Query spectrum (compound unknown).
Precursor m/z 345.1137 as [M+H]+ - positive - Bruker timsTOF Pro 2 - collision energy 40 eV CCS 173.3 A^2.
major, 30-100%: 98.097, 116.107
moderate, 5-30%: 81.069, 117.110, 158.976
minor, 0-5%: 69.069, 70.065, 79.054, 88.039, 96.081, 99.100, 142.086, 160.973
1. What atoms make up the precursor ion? C16H23Cl2N2O2+
2. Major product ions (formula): 158.976 C7H5Cl2+, 116.107 C6H14NO+, 98.097 C6H12N+, 81.069 C6H9+, 70.065 C4H8N+
3. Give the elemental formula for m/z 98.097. C6H12N+
4. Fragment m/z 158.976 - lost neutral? C9H18N2O2
5. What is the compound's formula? C16H22Cl2N2O2
6. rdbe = 6
7. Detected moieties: alcohol; urea; benzene ring; piperidine; aryl chloride
8. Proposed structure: c1(Cl)cc(Cl)ccc1CCCNC(=O)N1CCCC(CO)C1
